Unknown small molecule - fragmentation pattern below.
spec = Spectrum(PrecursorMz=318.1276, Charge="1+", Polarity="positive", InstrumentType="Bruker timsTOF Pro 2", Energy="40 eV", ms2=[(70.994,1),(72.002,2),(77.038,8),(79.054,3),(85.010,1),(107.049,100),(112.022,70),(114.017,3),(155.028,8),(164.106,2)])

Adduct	[M+H]+
Formula	C16H19N3O2S
Smiles	Cc1csc(CNC(=O)N(Cc2cccc(O)c2)C2CC2)n1
